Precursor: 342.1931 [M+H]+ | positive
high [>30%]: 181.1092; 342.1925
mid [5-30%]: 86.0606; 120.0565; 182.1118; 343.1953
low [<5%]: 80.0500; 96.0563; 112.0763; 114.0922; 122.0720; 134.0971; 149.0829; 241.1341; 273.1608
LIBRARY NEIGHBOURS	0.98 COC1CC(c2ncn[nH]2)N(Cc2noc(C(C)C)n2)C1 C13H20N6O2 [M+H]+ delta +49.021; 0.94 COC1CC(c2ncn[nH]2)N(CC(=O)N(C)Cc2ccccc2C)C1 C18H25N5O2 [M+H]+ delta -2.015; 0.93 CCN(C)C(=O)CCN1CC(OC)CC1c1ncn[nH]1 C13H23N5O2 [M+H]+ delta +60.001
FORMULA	C18H23N5O2
SMILES	COC1CC(c2ncn[nH]2)N(CC(=O)N2CCc3ccccc3C2)C1
INSTRUMENT	Bruker timsTOF Pro 2
COLLISION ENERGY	20/40/60 eV combined
CCS	183.8
